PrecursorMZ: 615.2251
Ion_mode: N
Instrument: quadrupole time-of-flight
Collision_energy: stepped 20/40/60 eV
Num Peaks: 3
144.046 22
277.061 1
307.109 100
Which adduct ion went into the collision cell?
[2M-H]-
What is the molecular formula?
C18H16N2O3
Major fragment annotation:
307.109 C18H15N2O3-; 144.046 C9H6NO-
Give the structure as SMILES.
CCOc1cccc(NC(=O)c2c[nH]c(=O)c3ccccc23)c1
What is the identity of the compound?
N-(3-ethoxyphenyl)-1-oxo-1,2-dihydroisoquinoline-4-carboxamide
